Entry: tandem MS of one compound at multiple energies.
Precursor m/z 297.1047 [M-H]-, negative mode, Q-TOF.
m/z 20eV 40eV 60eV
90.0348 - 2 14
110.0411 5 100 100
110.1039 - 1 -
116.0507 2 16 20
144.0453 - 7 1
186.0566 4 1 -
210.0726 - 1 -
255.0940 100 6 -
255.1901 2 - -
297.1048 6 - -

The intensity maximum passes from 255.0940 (C15H12FN2O-) at low energy to 110.0411 (C6H5FN-) at high energy.
Question: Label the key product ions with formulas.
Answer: 255.0940 C15H12FN2O-; 116.0507 C8H6N-; 110.0411 C6H5FN-; 90.0348 C6H4N-
Question: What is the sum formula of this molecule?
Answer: C17H15FN2O2
Question: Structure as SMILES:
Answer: CC(=O)N1c2ccccc2CC1C(=O)Nc1ccc(F)cc1
Question: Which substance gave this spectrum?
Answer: (2S)-1-acetyl-N-(4-fluorophenyl)-2,3-dihydro-1H-indole-2-carboxamide
